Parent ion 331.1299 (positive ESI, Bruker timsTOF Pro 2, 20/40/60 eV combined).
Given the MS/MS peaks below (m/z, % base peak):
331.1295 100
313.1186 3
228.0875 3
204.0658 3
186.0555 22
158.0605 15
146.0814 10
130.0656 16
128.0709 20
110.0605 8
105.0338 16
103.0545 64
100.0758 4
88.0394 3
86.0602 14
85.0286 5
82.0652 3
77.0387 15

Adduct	[M+H]+
Precursor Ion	C17H19N2O5+
Fragments	186.0555 C11H8NO2+; 158.0605 C10H8NO+; 146.0814 C6H12NO3+; 130.0656 C9H8N+; 128.0709 C6H10NO2+; 110.0605 C6H8NO+; 86.0602 C4H8NO+; 77.0387 C6H5+
Diagnostic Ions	100.0758 = methylene-morpholinium, 77.0387 = phenyl
Formula	C17H18N2O5
Rdbe	10
Smiles	N1(C(=O)Cc2coc(-c3ccccc3)n2)CCOC(CC(=O)O)C1
